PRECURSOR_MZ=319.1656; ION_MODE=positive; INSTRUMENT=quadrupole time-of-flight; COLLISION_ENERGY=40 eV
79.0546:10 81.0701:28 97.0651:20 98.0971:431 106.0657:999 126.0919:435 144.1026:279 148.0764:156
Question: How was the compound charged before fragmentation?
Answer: [M+H]+
Question: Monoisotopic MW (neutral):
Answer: 318.1580
Question: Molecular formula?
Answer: C17H22N2O4
Question: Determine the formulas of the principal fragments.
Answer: 148.0764 C9H10NO+, 144.1026 C7H14NO2+, 126.0919 C7H12NO+, 106.0657 C7H8N+, 98.0971 C6H12N+
Question: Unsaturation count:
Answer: 8
Question: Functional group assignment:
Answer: carboxylic acid; amide; benzene ring; piperidine
Question: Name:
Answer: 1-[2-(4-acetamidophenyl)acetyl]-6-methylpiperidine-3-carboxylic acid
Question: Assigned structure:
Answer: CC(=O)Nc1ccc(CC(=O)N2CC(C(=O)O)CCC2C)cc1
